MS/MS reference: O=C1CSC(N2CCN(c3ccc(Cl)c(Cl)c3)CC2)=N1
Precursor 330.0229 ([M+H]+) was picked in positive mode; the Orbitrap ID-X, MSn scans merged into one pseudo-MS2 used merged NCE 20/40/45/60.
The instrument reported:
strong (>30%): 330.0228 [C13H14Cl2N3OS+]
medium (5-30%): 115.0323 [C4H7N2S+] 117.0572 [C8H7N+] 143.0272 [C5H7N2OS+] 152.0260 [C8H7ClN+] 153.0338 169.0429 [C7H9N2OS+] 188.0027 [C8H8Cl2N+]
